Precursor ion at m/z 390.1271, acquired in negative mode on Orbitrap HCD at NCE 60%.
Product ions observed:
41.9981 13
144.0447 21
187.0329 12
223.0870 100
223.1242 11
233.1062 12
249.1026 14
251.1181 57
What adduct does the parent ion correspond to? [M-H]-. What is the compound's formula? C22H21N3O2S. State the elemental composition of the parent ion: C22H20N3O2S-. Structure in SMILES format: O=C(NCc1cccs1)Nc1ccc2c(c1)N(C(=O)c1ccccc1)CCC2.
